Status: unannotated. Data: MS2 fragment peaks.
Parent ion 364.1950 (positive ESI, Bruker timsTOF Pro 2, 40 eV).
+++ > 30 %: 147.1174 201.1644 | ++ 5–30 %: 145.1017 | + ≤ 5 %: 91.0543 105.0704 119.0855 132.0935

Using [M+H]+, the arithmetic 364.1950 - 1.0073 gives 363.1877 Da for M.
Mass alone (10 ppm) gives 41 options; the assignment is C20H29NO3S, error +2.5 ppm, RDBE 7.
Peak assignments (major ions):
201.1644 C15H21+, loss of C5H9NO3S
147.1174 C11H15+, loss of C9H15NO3S
145.1017 C11H13+, loss of C9H17NO3S
Q: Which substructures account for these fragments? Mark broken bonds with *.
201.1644 *C1(c2ccc(C(C)(C)C)cc2)CCCC1
147.1174 *c1ccc(C2(*)CCCC2)cc1
145.1017 *c1ccc(C2(*)CCCC2)cc1
Annotation: CC(C)(C)c1ccc(C2(C(=O)NC3CCS(=O)(=O)C3)CCCC2)cc1, C20H29NO3S
